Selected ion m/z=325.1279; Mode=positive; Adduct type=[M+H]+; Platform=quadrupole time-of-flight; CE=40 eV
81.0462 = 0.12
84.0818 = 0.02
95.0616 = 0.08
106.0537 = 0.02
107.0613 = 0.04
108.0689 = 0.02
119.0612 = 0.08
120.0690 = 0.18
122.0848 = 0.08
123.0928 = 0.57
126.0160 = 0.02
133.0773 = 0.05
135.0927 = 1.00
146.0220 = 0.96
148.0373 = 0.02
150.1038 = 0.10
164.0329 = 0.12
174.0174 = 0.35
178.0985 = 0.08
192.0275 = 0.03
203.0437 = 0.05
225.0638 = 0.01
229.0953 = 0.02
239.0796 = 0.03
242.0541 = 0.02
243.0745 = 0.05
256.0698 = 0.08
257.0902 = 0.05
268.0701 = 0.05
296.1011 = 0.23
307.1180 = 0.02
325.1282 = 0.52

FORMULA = C15H15F3N4O
SMILES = O=C(c1ccc(C(F)(F)F)cn1)N1CCCC(c2ncc[nH]2)C1
